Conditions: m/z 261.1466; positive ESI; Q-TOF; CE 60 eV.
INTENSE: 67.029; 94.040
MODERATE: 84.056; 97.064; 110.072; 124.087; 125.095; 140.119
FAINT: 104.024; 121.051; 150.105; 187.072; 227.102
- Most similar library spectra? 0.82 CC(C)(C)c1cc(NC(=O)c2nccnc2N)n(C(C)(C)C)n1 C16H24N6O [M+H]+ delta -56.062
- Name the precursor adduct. [M+H]+
- Best-fit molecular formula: C12H16N6O
- Translate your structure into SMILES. CC(C)(C)c1cc(NC(=O)c2nccnc2N)[nH]n1
